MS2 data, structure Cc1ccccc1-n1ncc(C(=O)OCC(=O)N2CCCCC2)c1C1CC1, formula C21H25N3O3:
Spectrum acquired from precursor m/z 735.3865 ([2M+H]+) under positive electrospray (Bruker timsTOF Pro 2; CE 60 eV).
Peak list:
225.102;999  197.106;180  158.061;69  195.094;62
